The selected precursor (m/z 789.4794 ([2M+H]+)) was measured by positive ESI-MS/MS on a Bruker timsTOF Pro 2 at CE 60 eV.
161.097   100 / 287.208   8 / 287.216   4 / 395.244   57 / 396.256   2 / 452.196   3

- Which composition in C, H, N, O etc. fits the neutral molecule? C23H30N4O2
- Main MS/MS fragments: 395.244 C23H31N4O2+, 161.097 C11H13O+
- Identify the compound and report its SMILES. CCCCc1ccc(C(=O)N2CCC3(CCN(C(=O)c4cc(C)n[nH]4)C3)C2)cc1
